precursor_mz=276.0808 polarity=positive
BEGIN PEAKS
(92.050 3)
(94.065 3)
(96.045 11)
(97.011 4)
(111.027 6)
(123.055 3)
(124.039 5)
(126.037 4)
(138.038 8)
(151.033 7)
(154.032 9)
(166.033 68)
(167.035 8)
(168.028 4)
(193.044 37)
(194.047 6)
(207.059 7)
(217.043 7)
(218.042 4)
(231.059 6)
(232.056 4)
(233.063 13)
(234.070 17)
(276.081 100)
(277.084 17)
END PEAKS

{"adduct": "[M+H]+", "candidate_formulas": "C21H9N (+0.1 ppm), C13H13N3O2S (+2.5 ppm), C8H14ClN7S (+5.6 ppm); 34 CHNOPSFCl formulas within 10 ppm", "formula": "C13H13N3O2S", "smiles": "c12c(C)c(C)sc1nc(Cc1cc(C)on1)[nH]c2=O", "instrument": "Bruker timsTOF Pro 2", "collision_energy": "stepped 20/40/60 eV", "ccs": "158.5"}
